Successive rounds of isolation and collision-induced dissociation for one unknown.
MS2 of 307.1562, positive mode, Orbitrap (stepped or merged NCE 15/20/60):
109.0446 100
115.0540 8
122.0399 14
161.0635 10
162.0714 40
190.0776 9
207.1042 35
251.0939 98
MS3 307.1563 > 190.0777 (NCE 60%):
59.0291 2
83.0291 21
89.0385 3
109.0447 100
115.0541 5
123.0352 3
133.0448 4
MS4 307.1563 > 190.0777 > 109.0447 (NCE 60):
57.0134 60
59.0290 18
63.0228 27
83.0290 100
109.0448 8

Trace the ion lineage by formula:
C15H20FN4O2+ -(C5H11NO2)-> C10H9FN3+ -(C3H3N3)-> C7H6F+
Precursor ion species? [M+H]+
Top-ranked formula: C15H19FN4O2
Q: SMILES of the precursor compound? CC(C)(C)OC(=O)NCc1cn(Cc2ccccc2F)nn1
Common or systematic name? tert-butyl N-({1-[(2-fluorophenyl)methyl]-1H-1,2,3-triazol-4-yl}methyl)carbamate
